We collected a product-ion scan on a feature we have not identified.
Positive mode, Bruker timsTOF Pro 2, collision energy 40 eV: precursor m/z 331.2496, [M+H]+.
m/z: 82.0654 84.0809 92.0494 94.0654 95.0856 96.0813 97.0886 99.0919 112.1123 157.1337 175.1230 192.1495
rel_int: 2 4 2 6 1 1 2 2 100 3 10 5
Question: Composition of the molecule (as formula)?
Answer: C19H30N4O
Question: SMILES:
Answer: CC1(C)CCCNC1C(=O)NC1CCN(Cc2cccnc2)CC1
